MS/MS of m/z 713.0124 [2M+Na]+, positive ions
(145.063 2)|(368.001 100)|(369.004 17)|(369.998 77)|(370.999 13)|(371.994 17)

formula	C13H13Cl2N3O2S
groups	sulfone, benzene ring, aryl chloride
smiles	O=S(=O)(Cc1nc(C2CC2)n[nH]1)Cc1c(Cl)cccc1Cl
instrument	Bruker timsTOF Pro 2
collision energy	stepped 20/40/60 eV
ccs	249.2
